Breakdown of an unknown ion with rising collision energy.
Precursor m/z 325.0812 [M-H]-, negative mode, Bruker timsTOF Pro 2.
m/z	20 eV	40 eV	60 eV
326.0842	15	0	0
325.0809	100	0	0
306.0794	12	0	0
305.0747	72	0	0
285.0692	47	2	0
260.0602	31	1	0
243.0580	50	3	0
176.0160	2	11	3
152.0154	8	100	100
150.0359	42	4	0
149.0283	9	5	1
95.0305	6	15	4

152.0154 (C7H3FNO2-) becomes the base peak at high energy, while 325.0809 (C15H12F3N2O3-) holds that role at low energy.
1. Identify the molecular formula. C15H13F3N2O3
2. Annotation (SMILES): FC(F)COc1cc(F)ccc1NC(=O)c1ccn(C)c(=O)c1
